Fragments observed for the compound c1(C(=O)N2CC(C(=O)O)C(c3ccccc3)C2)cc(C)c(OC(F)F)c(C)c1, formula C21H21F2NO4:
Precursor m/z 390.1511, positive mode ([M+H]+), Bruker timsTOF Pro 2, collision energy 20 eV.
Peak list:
174.092	6	C11H12NO+
199.057	100	C10H9F2O2+
372.141	8	C21H20F2NO3+
390.152	69	C21H22F2NO4+
